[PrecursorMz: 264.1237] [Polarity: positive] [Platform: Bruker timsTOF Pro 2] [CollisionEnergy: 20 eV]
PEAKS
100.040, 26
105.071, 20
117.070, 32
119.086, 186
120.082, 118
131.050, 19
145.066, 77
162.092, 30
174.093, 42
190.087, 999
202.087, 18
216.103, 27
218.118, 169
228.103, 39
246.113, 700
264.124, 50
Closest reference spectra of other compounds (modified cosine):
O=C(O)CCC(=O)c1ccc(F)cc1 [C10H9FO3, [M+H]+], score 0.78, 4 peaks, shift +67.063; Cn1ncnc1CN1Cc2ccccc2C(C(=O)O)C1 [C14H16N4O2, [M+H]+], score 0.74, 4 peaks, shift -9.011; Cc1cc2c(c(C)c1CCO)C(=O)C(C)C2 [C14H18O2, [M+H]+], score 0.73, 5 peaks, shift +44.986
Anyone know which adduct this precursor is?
[M+H]+
Which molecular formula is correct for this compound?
C14H17NO4
Assign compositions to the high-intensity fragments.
246.113 C14H16NO3+; 228.103 C14H14NO2+; 218.118 C13H16NO2+; 190.087 C11H12NO2+; 174.093 C11H12NO+; 145.066 C10H9O+; 120.082 C8H10N+; 119.086 C9H11+
rdbe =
7
Structure, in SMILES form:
CC1(c2ccccc2)CC(=O)N(CC(O)CO)C1=O
Any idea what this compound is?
1-(2,3-dihydroxypropyl)-3-methyl-3-phenylpyrrolidine-2,5-dione
